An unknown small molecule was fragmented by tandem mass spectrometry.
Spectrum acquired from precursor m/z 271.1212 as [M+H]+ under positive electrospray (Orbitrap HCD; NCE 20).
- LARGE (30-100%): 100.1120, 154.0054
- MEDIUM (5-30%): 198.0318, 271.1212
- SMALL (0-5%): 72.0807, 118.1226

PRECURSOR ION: C13H20ClN2O2+
FRAGMENTS: 198.0318 C9H9ClNO2+; 154.0054 C7H5ClNO+; 100.1120 C6H14N+
NEUTRAL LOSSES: C4H11N (diethylamine) to 198.0318
FORMULA: C13H19ClN2O2
RDBE: 5
SMILES: CCN(CC)CCOC(=O)c1ccc(N)cc1Cl
NAME: Chloroprocaine
